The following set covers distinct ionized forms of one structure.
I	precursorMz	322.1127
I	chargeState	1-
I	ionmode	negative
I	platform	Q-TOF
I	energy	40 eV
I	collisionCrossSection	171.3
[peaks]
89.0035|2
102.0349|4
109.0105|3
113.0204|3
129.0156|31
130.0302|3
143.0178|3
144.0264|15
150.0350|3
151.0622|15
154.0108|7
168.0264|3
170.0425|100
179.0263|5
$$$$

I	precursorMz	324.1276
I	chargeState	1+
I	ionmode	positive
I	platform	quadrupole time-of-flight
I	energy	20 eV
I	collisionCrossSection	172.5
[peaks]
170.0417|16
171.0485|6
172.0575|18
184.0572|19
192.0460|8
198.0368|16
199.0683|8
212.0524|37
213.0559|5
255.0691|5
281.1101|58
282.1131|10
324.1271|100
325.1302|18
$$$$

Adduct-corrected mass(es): 323.1200 from 322.1127 as [M-H]-, 323.1203 from 324.1276 as [M+H]+.
formula	C14H15F2N5O2
fragments	from the [M+H]+ precursor, 212.0524 C10H8F2NO2+; 198.0368 C9H6F2NO2+; 184.0572 C9H8F2NO+; 172.0575 C8H8F2NO+; 170.0417 C8H6F2NO+
smiles	c12c(F)ccc(F)c1N(C(=O)Cn1nnnc1C(C)C)CCO2
